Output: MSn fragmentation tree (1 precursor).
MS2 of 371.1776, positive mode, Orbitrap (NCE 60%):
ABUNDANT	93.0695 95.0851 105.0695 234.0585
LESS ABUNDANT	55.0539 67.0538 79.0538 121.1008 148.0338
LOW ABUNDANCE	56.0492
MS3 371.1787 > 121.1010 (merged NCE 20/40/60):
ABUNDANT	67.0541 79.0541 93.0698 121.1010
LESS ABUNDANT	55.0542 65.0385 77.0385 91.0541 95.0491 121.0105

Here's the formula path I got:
C21H27N2O2S+ -(C12H14N2O2S)-> C9H13+
1. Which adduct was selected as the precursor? [M+H]+
2. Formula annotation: C21H26N2O2S
3. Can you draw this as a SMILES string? Cc1ccc(Cc2nc(C(=O)NC3CCOC4(CCCC4)C3)cs2)cc1
